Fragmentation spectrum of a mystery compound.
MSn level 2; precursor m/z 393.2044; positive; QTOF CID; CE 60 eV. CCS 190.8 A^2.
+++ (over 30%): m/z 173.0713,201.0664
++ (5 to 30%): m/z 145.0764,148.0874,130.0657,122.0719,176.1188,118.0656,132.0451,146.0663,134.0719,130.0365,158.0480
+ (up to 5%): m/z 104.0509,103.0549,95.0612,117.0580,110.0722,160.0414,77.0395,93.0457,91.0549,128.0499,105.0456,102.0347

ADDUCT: [M+H]+
FORMULA: C21H24N6O2
GROUPS: amide; aniline nitrogen; benzene ring; piperidine; imidazole
SMILES: Cc1ccc(N2CCCC(NC(=O)c3ccc(-n4c(C)c[nH]c4=O)cc3)C2)nn1
NAME: 4-(5-methyl-2-oxo-2,3-dihydro-1H-imidazol-1-yl)-N-[1-(6-methylpyridazin-3-yl)piperidin-3-yl]benzamide
